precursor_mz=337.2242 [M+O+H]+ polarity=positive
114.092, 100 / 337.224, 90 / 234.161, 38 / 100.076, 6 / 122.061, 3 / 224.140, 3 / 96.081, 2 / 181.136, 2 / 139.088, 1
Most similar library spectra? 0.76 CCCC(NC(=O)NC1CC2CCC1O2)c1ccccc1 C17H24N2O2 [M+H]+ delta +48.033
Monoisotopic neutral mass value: 320.2212
Which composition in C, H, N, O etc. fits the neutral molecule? C17H28N4O2
Determine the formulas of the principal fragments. 234.161 C13H20N3O+, 114.092 C6H12NO+, 100.076 C5H10NO+
Proposed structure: CCc1[nH]ccc1C(=O)NC1CCN(CCN2CCOCC2)C1
Instrument: Bruker timsTOF Pro 2
Energy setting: 20 eV
CCS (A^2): 185.9
